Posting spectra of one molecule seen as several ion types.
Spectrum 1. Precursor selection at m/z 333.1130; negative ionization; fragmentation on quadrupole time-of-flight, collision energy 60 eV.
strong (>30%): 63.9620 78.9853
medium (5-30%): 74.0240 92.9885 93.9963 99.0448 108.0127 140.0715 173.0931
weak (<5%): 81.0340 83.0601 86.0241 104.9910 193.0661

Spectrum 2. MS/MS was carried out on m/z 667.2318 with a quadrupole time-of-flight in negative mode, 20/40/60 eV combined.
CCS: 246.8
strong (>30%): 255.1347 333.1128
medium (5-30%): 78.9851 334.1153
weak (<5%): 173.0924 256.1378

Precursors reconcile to 334.1203 from 333.1130 as [M-H]-, 334.1195 from 667.2318 as [2M-H]-.
formula: C13H22N2O6S
fragments: from the [2M-H]- precursor, 333.1128 C13H21N2O6S-; 255.1347 C12H19N2O4-; 78.9851 CH3O2S-
smiles: CS(=O)(=O)N(CC(=O)O)CC1CN(C(=O)CC2CC2)CCO1
